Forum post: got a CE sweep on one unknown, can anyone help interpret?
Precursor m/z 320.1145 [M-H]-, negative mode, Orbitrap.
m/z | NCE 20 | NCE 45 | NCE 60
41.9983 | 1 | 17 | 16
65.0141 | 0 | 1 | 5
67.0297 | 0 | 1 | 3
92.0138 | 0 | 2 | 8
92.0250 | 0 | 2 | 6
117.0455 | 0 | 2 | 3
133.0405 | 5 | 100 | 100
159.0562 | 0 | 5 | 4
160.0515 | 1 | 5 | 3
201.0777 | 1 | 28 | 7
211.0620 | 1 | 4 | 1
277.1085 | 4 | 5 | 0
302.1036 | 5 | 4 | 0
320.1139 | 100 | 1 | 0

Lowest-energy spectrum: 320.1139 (C17H14N5O2-) on top. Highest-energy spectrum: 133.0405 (C7H5N2O-) on top.
1. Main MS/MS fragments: 201.0777 C10H9N4O-, 133.0405 C7H5N2O-, 41.9983 CNO-
2. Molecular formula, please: C17H15N5O2
3. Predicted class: Benzenoids > Benzene and substituted derivatives > Benzoic acids and derivatives
4. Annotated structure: c1cnc(Nc2cccc(O)c2)nc1Nc1ccccc1C(N)=O
